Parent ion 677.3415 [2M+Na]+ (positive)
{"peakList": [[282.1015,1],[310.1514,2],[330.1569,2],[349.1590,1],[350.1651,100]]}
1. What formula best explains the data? C16H23F2N3O2
2. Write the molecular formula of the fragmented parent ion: C32H46F4N6NaO4+
3. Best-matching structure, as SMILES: O=C(CCc1nc(C2CCCC2)no1)N1CCCCC1C(F)F
4. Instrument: Bruker timsTOF Pro 2
5. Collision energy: stepped 20/40/60 eV
6. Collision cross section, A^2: 247.2
